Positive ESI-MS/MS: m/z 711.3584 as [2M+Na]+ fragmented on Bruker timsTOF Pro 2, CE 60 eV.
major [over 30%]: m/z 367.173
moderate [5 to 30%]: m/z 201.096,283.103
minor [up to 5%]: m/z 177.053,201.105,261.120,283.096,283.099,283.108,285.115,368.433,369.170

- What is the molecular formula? C18H24N4O3
- Which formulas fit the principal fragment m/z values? 367.173 C18H24N4NaO3+
- Does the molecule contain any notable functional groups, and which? amide, phenol, aniline nitrogen, benzene ring, piperazine
- Structure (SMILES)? CC(C)c1noc(CCC(=O)N2CCN(c3ccccc3O)CC2)n1
